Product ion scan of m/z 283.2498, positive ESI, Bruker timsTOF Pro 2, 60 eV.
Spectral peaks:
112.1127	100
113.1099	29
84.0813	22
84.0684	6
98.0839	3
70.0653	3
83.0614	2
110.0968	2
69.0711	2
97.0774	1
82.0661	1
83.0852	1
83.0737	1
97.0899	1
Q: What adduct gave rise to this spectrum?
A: [M+H]+
Q: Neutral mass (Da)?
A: 282.2420
Q: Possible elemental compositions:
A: C15H30N4O (+2.0 ppm), C8H27FN10 (+7.5 ppm)
Q: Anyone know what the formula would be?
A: C15H30N4O
Q: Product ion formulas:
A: 113.1099 C6H13N2+; 112.1127 C7H14N+; 98.0839 C5H10N2+; 84.0813 C5H10N+; 84.0684 C4H8N2+; 70.0653 C4H8N+
Q: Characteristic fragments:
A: 84.0813 = tetrahydropyridinium (piperidine type)
Q: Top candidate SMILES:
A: CC(C)NC(=O)N1CCN(CCN2CCCCC2)CC1
